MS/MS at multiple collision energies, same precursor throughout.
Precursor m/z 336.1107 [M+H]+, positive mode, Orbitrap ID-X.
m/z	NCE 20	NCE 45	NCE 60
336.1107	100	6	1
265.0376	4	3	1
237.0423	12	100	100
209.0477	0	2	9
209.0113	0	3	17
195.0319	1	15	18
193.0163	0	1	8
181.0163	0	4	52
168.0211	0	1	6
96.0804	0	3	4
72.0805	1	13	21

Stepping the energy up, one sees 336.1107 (C16H19ClN3O3+) lose its lead to 237.0423 (C11H10ClN2O2+).
Determine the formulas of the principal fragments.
237.0423 C11H10ClN2O2+, 209.0113 C9H6ClN2O2+, 195.0319 C9H8ClN2O+, 181.0163 C8H6ClN2O+, 72.0805 C4H10N+
What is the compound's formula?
C16H18ClN3O3
Annotated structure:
O=C(C1CN(c2nc3cc(Cl)ccc3o2)CCO1)N1CCCC1
